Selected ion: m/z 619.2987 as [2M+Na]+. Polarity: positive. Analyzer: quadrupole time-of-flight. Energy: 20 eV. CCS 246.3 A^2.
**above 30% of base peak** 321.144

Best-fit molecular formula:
C15H18N6O
